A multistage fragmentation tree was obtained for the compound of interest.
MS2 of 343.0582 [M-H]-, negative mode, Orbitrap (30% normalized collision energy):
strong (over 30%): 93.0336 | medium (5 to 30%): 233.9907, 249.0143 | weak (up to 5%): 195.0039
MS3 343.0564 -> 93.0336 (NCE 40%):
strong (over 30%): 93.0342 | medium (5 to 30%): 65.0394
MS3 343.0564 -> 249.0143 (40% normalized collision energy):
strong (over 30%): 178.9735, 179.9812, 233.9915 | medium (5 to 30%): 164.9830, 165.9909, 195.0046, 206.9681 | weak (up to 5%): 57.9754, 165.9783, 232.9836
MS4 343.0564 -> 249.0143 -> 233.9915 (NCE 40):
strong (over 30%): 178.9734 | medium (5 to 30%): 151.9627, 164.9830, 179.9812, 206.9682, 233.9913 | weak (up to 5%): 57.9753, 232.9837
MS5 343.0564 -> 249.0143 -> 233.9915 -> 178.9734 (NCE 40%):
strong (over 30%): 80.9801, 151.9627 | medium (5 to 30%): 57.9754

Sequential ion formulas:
C17H15N2O2S2- -(C11H10N2OS2)-> C6H5O-
What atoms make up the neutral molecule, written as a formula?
C17H16N2O2S2
Can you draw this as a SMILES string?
S(C)c1ccc2nc(NC(=O)CCOc3ccccc3)sc2c1
